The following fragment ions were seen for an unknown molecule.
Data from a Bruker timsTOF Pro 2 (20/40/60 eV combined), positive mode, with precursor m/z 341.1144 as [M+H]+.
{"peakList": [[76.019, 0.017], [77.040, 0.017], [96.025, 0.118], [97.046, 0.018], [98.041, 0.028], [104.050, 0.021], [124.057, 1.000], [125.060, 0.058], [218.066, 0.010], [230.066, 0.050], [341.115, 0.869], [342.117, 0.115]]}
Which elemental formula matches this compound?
C14H12F4N6
Give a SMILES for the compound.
c1(F)ccc(CCNc2cc(C)nc3nc(C(F)(F)F)nn23)nc1
Compound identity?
N-[2-(5-fluoropyridin-2-yl)ethyl]-5-methyl-2-(trifluoromethyl)-[1,2,4]triazolo[1,5-a]pyrimidin-7-amine
